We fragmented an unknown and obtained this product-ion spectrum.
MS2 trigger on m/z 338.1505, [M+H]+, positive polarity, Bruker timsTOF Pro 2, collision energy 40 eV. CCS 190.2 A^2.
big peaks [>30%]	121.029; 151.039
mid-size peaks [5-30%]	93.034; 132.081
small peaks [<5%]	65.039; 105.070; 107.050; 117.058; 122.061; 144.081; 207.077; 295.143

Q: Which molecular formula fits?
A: C19H19N3O3
Q: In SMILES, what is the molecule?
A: Cc1ccc(-n2cc(NC(=O)c3occ4c3CCOC4)cn2)c(C)c1
